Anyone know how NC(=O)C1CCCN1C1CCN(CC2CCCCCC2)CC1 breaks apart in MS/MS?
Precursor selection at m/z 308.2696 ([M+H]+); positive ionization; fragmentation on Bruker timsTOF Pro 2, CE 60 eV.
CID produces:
69.0705:34, 70.0658:82, 84.0814:52, 96.0812:68, 98.0969:1000, 194.1906:28
